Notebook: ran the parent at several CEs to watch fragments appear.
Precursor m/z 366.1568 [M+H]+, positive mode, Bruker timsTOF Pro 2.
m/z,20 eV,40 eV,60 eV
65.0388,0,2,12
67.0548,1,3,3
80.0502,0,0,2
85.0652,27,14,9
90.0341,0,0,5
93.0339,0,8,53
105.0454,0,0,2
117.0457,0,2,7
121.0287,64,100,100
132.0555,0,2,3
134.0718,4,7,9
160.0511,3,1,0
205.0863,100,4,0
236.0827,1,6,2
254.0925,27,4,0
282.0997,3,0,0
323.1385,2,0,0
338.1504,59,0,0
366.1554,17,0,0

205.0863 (C12H13O3+) is most intense at low collision energy but is overtaken by 121.0287 (C7H5O2+) at high collision energy.
FORMULA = C19H19N5O3
NAME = 4-[(oxolan-2-yl)methoxy]-N-[3-(1H-1,2,3,4-tetrazol-1-yl)phenyl]benzamide
SMILES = O=C(Nc1cccc(-n2cnnn2)c1)c1ccc(OCC2CCCO2)cc1
